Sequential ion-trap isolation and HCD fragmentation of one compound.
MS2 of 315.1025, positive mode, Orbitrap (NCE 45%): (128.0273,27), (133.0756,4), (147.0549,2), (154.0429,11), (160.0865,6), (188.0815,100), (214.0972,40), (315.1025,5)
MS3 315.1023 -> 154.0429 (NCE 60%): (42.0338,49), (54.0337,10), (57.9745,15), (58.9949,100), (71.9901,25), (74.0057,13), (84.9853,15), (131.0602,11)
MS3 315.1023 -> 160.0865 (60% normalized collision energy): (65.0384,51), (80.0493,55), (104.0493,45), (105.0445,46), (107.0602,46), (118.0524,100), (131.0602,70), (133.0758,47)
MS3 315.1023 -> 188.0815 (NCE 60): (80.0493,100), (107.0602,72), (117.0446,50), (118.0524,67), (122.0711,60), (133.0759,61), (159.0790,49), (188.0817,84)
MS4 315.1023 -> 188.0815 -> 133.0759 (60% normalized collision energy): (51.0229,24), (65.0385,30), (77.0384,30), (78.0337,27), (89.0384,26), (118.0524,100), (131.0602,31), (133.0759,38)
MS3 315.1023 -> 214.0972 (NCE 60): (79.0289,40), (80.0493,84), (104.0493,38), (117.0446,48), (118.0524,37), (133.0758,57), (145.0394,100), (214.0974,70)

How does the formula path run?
C14H15N6OS+ -(C8H7N3O)-> C6H8N3S+
C14H15N6OS+ -(C5H5N3OS)-> C9H10N3+
C14H15N6OS+ -(C4H5N3S)-> C10H10N3O+ -(C2HNO)-> C8H9N2+
C14H15N6OS+ -(C2H3N3S)-> C12H12N3O+
Question: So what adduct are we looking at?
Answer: [M+H]+
Question: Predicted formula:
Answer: C14H14N6OS
Question: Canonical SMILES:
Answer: o1cccc1-c1ccc(N2CCN(c3nncs3)CC2)nn1
